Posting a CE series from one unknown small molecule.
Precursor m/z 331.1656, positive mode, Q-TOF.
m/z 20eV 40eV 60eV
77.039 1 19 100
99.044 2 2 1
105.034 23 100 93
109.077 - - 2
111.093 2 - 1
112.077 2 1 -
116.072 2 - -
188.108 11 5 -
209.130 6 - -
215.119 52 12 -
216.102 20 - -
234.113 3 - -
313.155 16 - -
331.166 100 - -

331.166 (C18H23N2O4+) is most intense at low collision energy but is overtaken by 77.039 (C6H5+) at high collision energy.
1. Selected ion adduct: [M+H]+
2. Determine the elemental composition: C18H22N2O4
3. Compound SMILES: O=C(NCC1(C(=O)O)CC1)C1CCN(C(=O)c2ccccc2)CC1
